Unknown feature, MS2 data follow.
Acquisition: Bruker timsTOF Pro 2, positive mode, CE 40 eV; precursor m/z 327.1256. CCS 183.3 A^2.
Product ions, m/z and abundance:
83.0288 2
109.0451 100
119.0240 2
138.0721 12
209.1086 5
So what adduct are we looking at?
[M+H]+
Give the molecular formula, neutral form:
C17H15FN4O2
Resolved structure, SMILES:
N#Cc1c[nH]c(C(=O)NC2CCN(Cc3ccc(F)cc3)C2=O)c1
